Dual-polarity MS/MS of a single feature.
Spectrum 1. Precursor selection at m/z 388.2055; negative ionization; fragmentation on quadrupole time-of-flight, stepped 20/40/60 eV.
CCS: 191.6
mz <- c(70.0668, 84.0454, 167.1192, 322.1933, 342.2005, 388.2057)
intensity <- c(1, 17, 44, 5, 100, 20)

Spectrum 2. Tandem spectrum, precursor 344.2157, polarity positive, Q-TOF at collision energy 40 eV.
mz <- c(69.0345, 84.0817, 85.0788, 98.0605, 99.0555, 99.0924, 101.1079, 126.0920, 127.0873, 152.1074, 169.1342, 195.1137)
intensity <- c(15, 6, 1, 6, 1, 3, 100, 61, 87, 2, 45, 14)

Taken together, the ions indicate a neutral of 343.2073 from 388.2055 as [M+HCOO]-, 343.2084 from 344.2157 as [M+H]+.
Chemical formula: C17H27F2N3O2. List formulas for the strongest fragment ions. from the [M+H]+ precursor, 169.1342 C9H17N2O+; 127.0873 C6H11N2O+; 126.0920 C7H12NO+; 101.1079 C5H13N2+; 69.0345 C4H5O+. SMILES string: O=C(NCC1CCC(F)(F)CC1)N1CCCN(C(=O)C2CC2)CC1.
